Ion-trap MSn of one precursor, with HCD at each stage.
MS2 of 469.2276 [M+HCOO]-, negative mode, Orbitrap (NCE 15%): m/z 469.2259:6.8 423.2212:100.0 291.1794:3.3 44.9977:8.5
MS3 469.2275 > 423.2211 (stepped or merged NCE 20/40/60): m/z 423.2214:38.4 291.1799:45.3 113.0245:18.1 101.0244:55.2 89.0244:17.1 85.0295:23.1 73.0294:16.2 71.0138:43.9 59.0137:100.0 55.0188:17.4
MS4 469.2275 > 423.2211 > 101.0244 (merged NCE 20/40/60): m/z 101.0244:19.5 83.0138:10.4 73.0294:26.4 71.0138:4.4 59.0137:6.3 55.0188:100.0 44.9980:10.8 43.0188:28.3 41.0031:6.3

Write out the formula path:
C20H37O12- -(CH2O2)-> C19H35O10- -(C15H30O7)-> C4H5O3-
What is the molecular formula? C19H36O10. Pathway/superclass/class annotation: Fatty acids > Fatty acyl glycosides. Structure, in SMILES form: CCCCCCCCOC1OC(COC2OCC(O)C(O)C2O)C(O)C(O)C1O. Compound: (2R,3R,4S,5S,6R)-2-octoxy-6-[[(2S,3R,4S,5R)-3,4,5-trihydroxyoxan-2-yl]oxymethyl]oxane-3,4,5-triol.
